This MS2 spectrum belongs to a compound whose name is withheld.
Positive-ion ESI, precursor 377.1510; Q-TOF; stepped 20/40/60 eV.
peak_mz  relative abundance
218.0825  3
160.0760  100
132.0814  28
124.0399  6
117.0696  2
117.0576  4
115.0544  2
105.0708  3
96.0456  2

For [M+H]+ the neutral molecule weighs 377.1510 - 1.0073 = 376.1437.
Candidates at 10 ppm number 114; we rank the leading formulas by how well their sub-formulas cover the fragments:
C19H21FN2O5 +0.7 ppm, 100%
C12H21FN8O3S -1.1 ppm, 100%
C15H20N8O2S +1.9 ppm, 100%
C20H17FN6O -2.8 ppm, 100%
C22H20N2O4 +3.8 ppm, 100%
Parsimony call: C22H20N2O4 (+3.8 ppm, RDBE 14) beats C19H21FN2O5, which covers the fragments equally but needs more heteroatom kinds.
Proposed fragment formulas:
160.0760 C10H10NO+, loss of C12H11NO3
132.0814 C9H10N+, loss of C13H11NO4
124.0399 C6H6NO2+, loss of C16H15NO2
117.0576 C8H7N+, loss of C14H14NO4
Cleavage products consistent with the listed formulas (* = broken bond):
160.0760 *C(C)c1ccc2c(c1)CC(=O)N2
124.0399 *Cc1ccoc1C(=O)N*
The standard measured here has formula C22H20N2O4 and structure CC(NC(=O)c1occc1COc1ccccc1)c1ccc2c(c1)CC(=O)N2.
